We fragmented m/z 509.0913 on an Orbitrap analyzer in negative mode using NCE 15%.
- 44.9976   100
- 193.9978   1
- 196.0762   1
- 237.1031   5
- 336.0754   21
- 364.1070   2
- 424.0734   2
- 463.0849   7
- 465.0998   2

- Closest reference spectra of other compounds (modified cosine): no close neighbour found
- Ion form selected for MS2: [M+HCOO]-
- Give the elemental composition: C21H16F4N4O2S
- Precursor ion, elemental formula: C22H17F4N4O4S-
- Fragmentation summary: 463.0849 C21H15F4N4O2S-
- What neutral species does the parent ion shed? CH2O2 (formic acid from the adduct) to 463.0849
- Based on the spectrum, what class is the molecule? Azolidines / Imidazolidines
- Identify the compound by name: Enzalutamide
- In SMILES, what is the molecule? O=C1N(c2ccc(C#N)c(C(F)(F)F)c2)C(=S)N(c2ccc(C(=O)NC)c(F)c2)C1(C)C
